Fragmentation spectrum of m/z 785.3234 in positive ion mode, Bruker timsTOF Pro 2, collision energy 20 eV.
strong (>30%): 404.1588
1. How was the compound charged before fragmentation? [2M+Na]+
2. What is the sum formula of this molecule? C21H23N3O4
3. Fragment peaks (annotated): 404.1588 C21H23N3NaO4+
4. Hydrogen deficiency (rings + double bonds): 12
